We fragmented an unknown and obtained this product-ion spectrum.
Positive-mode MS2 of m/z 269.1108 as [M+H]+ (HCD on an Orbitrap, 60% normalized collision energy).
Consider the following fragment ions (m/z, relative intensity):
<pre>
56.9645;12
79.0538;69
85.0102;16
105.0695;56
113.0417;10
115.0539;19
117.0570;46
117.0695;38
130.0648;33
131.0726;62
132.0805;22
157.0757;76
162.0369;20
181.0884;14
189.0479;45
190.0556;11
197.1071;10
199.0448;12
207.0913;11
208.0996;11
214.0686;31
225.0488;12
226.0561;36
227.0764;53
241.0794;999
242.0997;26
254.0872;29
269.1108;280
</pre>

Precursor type [M+H]+; M(neutral) = 269.1108 - 1.0073 = 268.1035 Da.
Within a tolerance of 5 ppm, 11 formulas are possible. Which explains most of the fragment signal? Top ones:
C16H16N2S +0.4 ppm, 99%
C6H14F2N8S +1.9 ppm, 99%
C13H17FN2OS -3.9 ppm, 93%
Fragment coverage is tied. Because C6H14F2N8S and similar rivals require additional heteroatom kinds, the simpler C16H16N2S is chosen (+0.4 ppm; RDBE 10).
Explaining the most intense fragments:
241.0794 C14H13N2S+, loss of ethylene (C2H4)
226.0561 C13H10N2S+, loss of C3H7
79.0538 C6H7+, loss of C10H10N2S
Identity: Pifithrin-Beta, C16H16N2S, structure Cc1ccc(-c2cn3c4c(sc3n2)CCCC4)cc1.
